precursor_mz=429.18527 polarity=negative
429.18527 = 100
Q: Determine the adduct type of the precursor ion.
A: [M-H]-
Q: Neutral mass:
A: 430.1926
Q: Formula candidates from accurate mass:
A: C23H30N2O4S (-0.2 ppm), C24H26N6S (-3.3 ppm), C13H31N6O8P (-3.6 ppm); 77 CHNOPSFCl formulas within 5 ppm
Q: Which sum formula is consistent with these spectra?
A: C23H30N2O4S
Q: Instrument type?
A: Orbitrap ID-X
Q: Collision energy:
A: NCE 20%
